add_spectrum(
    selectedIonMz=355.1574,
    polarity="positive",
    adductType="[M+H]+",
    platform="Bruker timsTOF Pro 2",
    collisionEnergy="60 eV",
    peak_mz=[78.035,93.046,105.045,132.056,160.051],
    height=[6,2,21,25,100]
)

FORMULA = C19H19FN4O2
SMILES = c1(F)ccc(OC2CCN(C(=O)c3cnn4ccc(C)nc34)CC2)cc1
